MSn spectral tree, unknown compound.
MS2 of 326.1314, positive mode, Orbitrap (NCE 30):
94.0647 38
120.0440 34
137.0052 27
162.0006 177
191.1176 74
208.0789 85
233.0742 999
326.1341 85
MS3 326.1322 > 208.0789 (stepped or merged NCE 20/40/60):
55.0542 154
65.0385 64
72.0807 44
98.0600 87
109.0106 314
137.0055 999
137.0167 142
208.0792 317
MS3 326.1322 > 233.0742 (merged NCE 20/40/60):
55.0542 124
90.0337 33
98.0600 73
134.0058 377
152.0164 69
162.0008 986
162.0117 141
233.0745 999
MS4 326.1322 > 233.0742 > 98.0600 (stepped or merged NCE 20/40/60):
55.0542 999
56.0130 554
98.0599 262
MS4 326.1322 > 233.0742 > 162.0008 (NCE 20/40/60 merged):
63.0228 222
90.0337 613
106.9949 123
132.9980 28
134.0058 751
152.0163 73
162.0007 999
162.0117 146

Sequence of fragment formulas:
C18H20N3OS+ -(C6H7N)-> C12H13N2OS+ -(C7H5NS)-> C5H8NO+
C18H20N3OS+ -(C6H7N)-> C12H13N2OS+ -(C4H9N)-> C8H4NOS+
Question: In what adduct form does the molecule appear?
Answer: [M+H]+
Question: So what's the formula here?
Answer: C18H19N3OS
Question: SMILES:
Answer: O=C(c1ccc(NC(=S)Nc2ccccc2)cc1)N1CCCC1
